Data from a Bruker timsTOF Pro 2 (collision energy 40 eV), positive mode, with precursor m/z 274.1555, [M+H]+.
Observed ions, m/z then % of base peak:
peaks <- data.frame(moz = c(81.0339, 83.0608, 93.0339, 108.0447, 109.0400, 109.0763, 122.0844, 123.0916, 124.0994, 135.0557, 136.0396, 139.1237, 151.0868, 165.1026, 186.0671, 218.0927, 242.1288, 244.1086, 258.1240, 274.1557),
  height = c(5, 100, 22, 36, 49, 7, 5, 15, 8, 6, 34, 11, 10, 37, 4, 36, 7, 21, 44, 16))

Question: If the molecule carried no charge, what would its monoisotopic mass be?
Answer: 273.1477
Question: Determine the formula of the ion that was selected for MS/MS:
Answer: C15H20N3O2+
Question: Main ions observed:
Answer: 258.1240 C14H16N3O2+, 218.0927 C11H12N3O2+, 165.1026 C9H13N2O+, 136.0396 C7H6NO2+, 109.0400 C5H5N2O+, 108.0447 C6H6NO+, 93.0339 C6H5O+, 83.0608 C4H7N2+
Question: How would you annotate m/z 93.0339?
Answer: C6H5O+
Question: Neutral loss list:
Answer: C4H8 (butene) to 218.0927
Question: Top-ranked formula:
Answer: C15H19N3O2
Question: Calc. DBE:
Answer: 8
Question: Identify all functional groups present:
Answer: amide, phenol, benzene ring, pyrazole
Question: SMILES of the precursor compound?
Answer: Cn1nc(C(C)(C)C)cc1C(=O)Nc1cccc(O)c1
